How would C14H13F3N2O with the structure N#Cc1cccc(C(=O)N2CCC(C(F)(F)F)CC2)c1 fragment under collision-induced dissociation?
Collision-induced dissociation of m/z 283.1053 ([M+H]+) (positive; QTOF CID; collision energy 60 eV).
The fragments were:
- major (above 30% of base peak): 102.035 104.049 117.052 118.045 133.054
